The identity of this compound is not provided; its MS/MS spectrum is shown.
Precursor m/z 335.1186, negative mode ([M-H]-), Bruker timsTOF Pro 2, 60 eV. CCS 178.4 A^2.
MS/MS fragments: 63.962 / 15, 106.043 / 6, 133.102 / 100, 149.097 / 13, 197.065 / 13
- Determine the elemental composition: C15H20N4O3S
- Propose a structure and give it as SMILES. CC(C)Cc1ccc(S(=O)(=O)Nc2c(C(N)=O)n[nH]c2C)cc1
